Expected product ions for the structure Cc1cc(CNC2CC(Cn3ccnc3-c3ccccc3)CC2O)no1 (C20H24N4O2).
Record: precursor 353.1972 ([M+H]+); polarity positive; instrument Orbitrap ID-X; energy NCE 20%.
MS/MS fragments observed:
"Product m/z","relative abundance","label"
"126.0913","0.18","C7H12NO+"
"145.0760","0.33","C9H9N2+"
"191.1181","0.04","C11H15N2O+"
"209.1286","1.00","C11H17N2O2+"
"270.1606","0.12","C16H20N3O+"
"353.1971","0.84","C20H25N4O2+"
